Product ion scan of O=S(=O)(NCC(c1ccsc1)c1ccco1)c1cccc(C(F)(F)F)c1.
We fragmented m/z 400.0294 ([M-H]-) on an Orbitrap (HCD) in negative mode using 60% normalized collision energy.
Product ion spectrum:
106.9954,6
133.0110,15
135.0266,100
145.0262,34
160.0371,11
163.0215,22
179.0165,2
208.9879,28
223.9990,5
